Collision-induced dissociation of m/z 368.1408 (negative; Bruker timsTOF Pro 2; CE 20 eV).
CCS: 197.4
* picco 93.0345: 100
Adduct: [M-H]-
Formula: C23H19N3O2
Rdbe: 16
Smiles: O=C(NCCOc1ccccc1)c1cc(-c2ccncc2)nc2ccccc12
